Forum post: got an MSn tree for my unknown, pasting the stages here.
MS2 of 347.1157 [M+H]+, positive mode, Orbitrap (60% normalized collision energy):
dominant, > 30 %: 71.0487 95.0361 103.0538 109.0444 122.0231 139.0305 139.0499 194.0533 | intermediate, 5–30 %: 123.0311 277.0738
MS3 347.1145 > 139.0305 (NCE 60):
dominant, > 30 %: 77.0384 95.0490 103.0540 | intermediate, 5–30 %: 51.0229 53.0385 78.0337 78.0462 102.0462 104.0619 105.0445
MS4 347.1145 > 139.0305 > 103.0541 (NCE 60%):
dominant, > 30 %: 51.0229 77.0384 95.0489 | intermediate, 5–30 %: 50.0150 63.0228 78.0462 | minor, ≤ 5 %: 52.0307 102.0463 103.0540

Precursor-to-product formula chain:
C18H20ClN2O3+ -(C10H12N2O3)-> C8H8Cl+ -(ClH)-> C8H7+
Molecular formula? C18H19ClN2O3. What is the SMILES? O=C(NCCc1ccc(Cl)cc1)c1ccnc(OC2CCOC2)c1.
